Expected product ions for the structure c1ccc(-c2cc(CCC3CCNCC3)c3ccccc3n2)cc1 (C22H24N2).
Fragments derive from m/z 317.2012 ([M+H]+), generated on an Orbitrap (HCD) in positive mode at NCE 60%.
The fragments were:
BEGIN PEAKS
  56.050;16 <C3H6N+>
  69.070;12 <C5H9+>
  82.065;29 <C5H8N+>
  91.054;7
  98.097;92 <C6H12N+>
  184.112;9 <C13H14N+>
  206.097;66 <C15H12N+>
  218.097;8 <C16H12N+>
  219.105;100 <C16H13N+>
  220.112;31 <C16H14N+>
  232.112;24 <C17H14N+>
  317.202;10 <C22H25N2+>
END PEAKS
